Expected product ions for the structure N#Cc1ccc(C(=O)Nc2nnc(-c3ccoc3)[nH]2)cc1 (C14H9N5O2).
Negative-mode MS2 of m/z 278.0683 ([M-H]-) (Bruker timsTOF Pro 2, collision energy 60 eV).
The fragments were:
mz 147.031 intens 1.00 "C6H3N4O-", mz 102.034 intens 0.28 "C7H4N-", mz 175.026 intens 0.26 "C7H3N4O2-",
mz 170.037 intens 0.07 "C9H4N3O-", mz 146.023 intens 0.03
